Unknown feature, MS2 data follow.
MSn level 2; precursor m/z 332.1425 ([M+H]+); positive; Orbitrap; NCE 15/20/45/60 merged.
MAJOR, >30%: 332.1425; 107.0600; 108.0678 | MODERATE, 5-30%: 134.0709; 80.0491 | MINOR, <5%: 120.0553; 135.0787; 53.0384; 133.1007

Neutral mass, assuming [M+H]+: 332.1425 - 1.0073 = 331.1352 Da.
Of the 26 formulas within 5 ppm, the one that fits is C17H21N3O2S (-0.7 ppm, RDBE 9).
Product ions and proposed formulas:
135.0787 C7H9N3+, loss of C10H13O2S
134.0709 C7H8N3+, loss of C10H14O2S
120.0553 C6H6N3+, loss of C11H16O2S
108.0678 C6H8N2+, loss of C11H14NO2S
107.0600 C6H7N2+, loss of C11H15NO2S
Substructures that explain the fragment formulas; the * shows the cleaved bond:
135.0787 *N1CCc2ncncc2C1
134.0709 *N1CCc2ncncc2C1
Formula C17H21N3O2S - structure Cc1cc(C)c(C)c(S(=O)(=O)N2CCc3ncncc3C2)c1C.
